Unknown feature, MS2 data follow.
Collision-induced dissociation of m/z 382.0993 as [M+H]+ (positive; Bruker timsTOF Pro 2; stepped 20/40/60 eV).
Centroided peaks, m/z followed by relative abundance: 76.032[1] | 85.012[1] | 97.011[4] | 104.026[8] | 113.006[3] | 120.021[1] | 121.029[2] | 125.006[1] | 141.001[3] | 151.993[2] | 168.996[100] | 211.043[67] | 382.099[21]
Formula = C17H20ClN3O3S
Smiles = CCCS(=O)(=O)c1ccccc1C(=O)N1CCC(n2cc(Cl)cn2)C1
Name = 4-chloro-1-{1-[2-(propane-1-sulfonyl)benzoyl]pyrrolidin-3-yl}-1H-pyrazole
